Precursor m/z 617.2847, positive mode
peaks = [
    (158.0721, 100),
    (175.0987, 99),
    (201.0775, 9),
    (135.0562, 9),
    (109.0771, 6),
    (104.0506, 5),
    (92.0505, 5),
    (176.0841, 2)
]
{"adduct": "[2M+H]+", "neutral_mass": "308.1386", "formula": "C16H16N6O", "smiles": "O=C(NCc1cccnc1)NCc1nc(-c2ccccc2)n[nH]1", "name": "3-[(3-phenyl-1H-1,2,4-triazol-5-yl)methyl]-1-[(pyridin-3-yl)methyl]urea", "instrument": "Bruker timsTOF Pro 2", "collision_energy": "60 eV", "ccs": "227.9"}
